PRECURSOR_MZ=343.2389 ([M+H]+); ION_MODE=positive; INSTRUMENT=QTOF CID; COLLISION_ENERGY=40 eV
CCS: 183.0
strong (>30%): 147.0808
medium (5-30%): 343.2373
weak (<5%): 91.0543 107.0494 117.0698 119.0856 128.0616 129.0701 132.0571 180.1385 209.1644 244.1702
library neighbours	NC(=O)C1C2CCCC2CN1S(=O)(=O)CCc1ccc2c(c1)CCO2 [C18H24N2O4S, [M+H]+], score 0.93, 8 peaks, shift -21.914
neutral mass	342.2307
candidate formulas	C16H33F3N2S (-0.1 ppm), C21H30N2O2 (+2.6 ppm), C18H34ClF3 (+4.4 ppm), C10H30N8O5 (-6.7 ppm); 21 CHNOPSFCl formulas within 10 ppm
formula	C21H30N2O2
fragments	147.0808 C10H11O+; 119.0856 C9H11+; 91.0543 C7H7+
groups	lactam; tertiary amine; benzene ring; piperidine
smiles	O=C1CCCCN1CC1CCN(CCc2ccc3c(c2)CCO3)CC1
